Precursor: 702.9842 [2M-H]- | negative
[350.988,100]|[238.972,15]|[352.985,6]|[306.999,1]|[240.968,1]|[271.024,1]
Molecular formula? C11H13ClN2O5S2. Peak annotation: 350.988 C11H12ClN2O5S2-. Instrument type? Bruker timsTOF Pro 2. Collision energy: 40 eV. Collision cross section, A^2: 233.7.
